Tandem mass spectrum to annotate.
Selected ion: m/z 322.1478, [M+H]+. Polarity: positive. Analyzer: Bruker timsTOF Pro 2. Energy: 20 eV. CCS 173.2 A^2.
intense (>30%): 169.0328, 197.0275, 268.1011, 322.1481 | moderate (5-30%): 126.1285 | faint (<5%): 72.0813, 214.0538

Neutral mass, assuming [M+H]+: 322.1478 - 1.0073 = 321.1405 Da.
formula_candidates=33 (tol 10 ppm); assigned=C17H23NO3S; error=+2.1 ppm; rdbe=7
Consistent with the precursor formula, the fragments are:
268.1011 C13H18NO3S+, loss of C4H6
214.0538 C9H12NO3S+, loss of C8H12
197.0275 C9H9O3S+, loss of C8H15N
169.0328 C8H9O2S+, loss of C9H15NO
126.1285 C8H16N+, loss of C9H8O3S
Pretty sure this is N-cyclobutyl-N-(cyclopropylmethyl)-2-(2-methanesulfonylphenyl)acetamide, C17H23NO3S, SMILES CS(=O)(=O)c1ccccc1CC(=O)N(CC1CC1)C1CCC1.
